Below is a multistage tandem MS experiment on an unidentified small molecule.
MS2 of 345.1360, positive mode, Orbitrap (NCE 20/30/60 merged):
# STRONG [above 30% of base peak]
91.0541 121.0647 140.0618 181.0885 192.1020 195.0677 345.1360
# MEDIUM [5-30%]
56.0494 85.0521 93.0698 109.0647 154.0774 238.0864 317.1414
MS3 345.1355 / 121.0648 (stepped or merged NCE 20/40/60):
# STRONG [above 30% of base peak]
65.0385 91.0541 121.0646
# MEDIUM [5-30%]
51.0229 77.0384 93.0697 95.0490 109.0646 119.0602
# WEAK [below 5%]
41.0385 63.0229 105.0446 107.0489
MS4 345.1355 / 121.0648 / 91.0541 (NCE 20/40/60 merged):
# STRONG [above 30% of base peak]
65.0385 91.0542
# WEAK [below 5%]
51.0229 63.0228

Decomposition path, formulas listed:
C17H18FN4O3+, minus C9H9FN4O2 gives C8H9O+, minus CH2O gives C7H7+
- Ion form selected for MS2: [M+H]+
- What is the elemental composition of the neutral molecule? C17H17FN4O3
- So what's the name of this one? 1-(5-Fluoropyrimidin-2-yl)-4-[2-(2-methylphenoxy)acetyl]piperazin-2-one
- Enter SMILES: c1(C)ccccc1OCC(=O)N1CCN(c2ncc(F)cn2)C(=O)C1
